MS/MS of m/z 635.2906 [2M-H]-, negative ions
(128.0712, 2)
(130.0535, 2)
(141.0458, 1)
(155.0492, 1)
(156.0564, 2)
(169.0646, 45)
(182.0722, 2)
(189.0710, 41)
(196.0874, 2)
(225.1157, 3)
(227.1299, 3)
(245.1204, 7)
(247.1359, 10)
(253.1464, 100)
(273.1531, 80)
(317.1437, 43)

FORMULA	C16H19FN4O2
SMILES	CCC(C(=O)O)N1CCn2c(Cc3ccccc3F)nnc2C1
INSTRUMENT	Bruker timsTOF Pro 2
COLLISION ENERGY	60 eV
CCS	239.8
